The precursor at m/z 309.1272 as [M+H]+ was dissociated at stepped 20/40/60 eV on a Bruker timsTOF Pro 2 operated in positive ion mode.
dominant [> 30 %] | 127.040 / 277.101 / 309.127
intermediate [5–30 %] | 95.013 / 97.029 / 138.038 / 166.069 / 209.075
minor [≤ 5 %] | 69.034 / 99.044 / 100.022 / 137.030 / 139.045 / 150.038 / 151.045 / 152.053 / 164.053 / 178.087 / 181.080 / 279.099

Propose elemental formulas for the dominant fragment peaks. 277.101 C14H17N2O2S+, 209.075 C10H13N2OS+, 166.069 C9H12NS+, 164.053 C9H10NS+, 138.038 C7H8NS+, 127.040 C6H7O3+, 97.029 C5H5O2+, 95.013 C5H3O2+. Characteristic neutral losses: CH4O (methanol) to 277.101. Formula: C15H20N2O3S. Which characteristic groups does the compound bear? ester; amide; methoxy; piperidine; thiazole. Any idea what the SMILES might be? COC(=O)C1(C(=O)N2CCC(c3nc(C)cs3)CC2)CC1.
